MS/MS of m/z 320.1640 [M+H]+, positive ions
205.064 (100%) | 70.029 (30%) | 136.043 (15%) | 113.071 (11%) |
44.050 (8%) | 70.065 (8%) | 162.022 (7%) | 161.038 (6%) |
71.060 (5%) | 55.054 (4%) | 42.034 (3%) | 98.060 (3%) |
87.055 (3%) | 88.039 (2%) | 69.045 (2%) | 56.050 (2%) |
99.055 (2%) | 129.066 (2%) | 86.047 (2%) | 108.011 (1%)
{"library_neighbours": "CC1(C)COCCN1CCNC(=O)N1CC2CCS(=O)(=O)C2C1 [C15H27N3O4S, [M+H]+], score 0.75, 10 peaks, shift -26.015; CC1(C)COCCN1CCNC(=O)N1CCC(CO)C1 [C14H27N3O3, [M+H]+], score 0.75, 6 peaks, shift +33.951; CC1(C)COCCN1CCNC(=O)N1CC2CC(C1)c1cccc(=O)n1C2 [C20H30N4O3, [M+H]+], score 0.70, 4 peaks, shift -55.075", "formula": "C13H25N3O4S", "groups": "sulfone, tertiary amine, urea, morpholine", "smiles": "CC1(C)COCCN1CCNC(=O)N1CCS(=O)(=O)CC1", "instrument": "Orbitrap ID-X", "collision_energy": "60% (normalized)"}
